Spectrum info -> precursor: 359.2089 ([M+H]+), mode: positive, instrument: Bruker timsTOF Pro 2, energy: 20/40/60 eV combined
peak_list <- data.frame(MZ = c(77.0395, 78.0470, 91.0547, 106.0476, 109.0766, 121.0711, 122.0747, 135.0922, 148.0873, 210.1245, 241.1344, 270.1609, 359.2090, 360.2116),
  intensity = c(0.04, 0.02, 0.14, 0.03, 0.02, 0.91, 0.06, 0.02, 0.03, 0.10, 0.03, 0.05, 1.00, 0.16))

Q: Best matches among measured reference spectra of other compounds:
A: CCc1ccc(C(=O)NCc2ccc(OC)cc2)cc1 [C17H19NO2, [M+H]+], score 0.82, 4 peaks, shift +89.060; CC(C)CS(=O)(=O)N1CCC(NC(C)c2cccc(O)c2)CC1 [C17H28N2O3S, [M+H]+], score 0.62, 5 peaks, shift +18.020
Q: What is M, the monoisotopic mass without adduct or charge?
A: 358.2005
Q: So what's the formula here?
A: C19H26N4O3
Q: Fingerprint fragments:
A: 91.0547 = benzyl/tropylium; 77.0395 = phenyl
Q: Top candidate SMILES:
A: c1ccc(CN2CC(NC(=O)COC)C(c3nccn3C)C2)cc1OC
